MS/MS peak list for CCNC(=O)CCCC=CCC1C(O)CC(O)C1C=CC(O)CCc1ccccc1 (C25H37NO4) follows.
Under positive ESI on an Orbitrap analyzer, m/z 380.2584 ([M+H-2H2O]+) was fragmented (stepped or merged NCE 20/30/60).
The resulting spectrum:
100.1118 999 C6H14N+
72.0807 197 C4H10N+
91.0542 142 C7H7+
44.0495 103 C2H6N+
135.0445 83 C8H7O2+
86.0963 69 C5H12N+
46.0649 50 C2H8N+
117.0698 42 C9H9+
131.0854 37 C10H11+
105.0698 30 C8H9+
129.0700 27 C10H9+
317.1902 23 C23H25O+
275.1792 21 C21H23+
143.0856 20 C11H11+
